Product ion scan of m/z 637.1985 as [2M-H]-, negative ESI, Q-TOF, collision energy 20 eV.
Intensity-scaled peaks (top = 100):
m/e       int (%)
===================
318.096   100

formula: C14H16F3NO4
rdbe: 6
